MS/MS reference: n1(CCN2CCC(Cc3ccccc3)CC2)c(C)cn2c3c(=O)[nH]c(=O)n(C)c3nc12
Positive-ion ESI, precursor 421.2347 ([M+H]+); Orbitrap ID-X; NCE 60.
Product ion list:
MZ	56.0492	58.0648	67.0539	72.0804	84.0804	91.0538	96.0804	105.0695	110.0961	111.1039	117.0695	131.0852	145.1010	202.1589
rel. int.	6	26	3	4	33	44	5	2	16	5	11	4	5	100
ann	C3H6N+	C3H8N+	C5H7+	C4H10N+	C5H10N+	C7H7+	C6H10N+	C8H9+	C7H12N+	C7H13N+	C9H9+	C10H11+	C11H13+	C14H20N+
